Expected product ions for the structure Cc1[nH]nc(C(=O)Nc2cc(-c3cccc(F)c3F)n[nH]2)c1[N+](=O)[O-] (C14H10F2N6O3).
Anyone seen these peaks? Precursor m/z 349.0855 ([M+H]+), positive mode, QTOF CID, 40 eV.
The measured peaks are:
abundant: 196.069. less abundant: 139.036, 164.031, 154.025, 119.029, 140.033, 191.042, 222.048.
